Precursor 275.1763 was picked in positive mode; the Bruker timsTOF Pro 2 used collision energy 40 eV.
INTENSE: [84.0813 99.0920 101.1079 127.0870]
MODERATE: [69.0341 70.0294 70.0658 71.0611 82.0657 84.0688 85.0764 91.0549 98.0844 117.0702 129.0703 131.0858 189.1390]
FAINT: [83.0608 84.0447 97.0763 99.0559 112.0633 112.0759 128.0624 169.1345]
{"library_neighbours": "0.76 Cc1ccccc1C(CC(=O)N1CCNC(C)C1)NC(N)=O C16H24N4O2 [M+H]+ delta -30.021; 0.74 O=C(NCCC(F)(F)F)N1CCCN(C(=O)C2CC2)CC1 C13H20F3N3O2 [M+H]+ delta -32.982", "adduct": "[M+H]+", "candidate_formulas": "C9H22N8S (+0.8 ppm), C16H22N2O2 (+3.3 ppm), C9H19FN8O (+8.9 ppm), C11H20F2N6 (-9.9 ppm); 10 CHNOPSFCl formulas within 10 ppm", "formula": "C16H22N2O2", "fragments": "127.0870 C6H11N2O+; 101.1079 C5H13N2+; 99.0920 C5H11N2+; 98.0844 C5H10N2+; 84.0813 C5H10N+; 84.0688 C4H8N2+; 82.0657 C5H8N+; 71.0611 C3H7N2+", "rdbe": "7", "groups": "amide; secondary amine; benzene ring; piperazine", "name": "(3R)-3-methyl-1-[(2RS,3RS)-2-phenyloxolane-3-carbonyl]piperazine", "smiles": "CC1CN(C(=O)C2CCOC2c2ccccc2)CCN1"}
